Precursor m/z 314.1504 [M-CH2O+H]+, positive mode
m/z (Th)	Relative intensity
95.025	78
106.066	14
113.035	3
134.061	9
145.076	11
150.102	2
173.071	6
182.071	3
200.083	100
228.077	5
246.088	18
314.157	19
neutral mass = 343.1532
formula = C18H21N3O4
fragments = 246.088 C12H12N3O3+, 200.083 C11H10N3O+, 134.061 C8H8NO+, 106.066 C7H8N+, 95.025 C4H3N2O+
rdbe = 10
smiles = CC(C)Oc1ccc(C(=O)O)cc1NC(=O)c1n[nH]c2c1CCCC2
instrument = Bruker timsTOF Pro 2
collision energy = stepped 20/40/60 eV
ccs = 170.6
